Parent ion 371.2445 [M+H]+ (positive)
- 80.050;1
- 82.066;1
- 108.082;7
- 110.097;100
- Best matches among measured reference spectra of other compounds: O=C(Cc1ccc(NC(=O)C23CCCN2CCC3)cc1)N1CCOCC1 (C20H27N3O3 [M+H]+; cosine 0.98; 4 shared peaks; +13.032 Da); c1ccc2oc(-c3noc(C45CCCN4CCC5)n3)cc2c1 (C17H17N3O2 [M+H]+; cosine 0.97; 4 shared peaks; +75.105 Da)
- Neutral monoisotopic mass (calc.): 370.2369
- Candidate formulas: C14H30N10S (-0.9 ppm), C21H30N4O2 (+0.9 ppm), C16H31ClN8 (+3.2 ppm), C11H31FN10OS (-4.0 ppm), C14H35FN6S2 (+6.4 ppm); 35 CHNOPSFCl formulas within 10 ppm
- Identify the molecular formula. C21H30N4O2
- SMILES: CN1CCN(C(=O)Cc2ccc(NC(=O)C34CCCN3CCC4)cc2)CC1
- What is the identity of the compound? N-{4-[2-(4-methylpiperazin-1-yl)-2-oxoethyl]phenyl}-hexahydro-1H-pyrrolizine-7a-carboxamide
- Instrument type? Bruker timsTOF Pro 2
- CE: 60 eV
- Collision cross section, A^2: 198.1
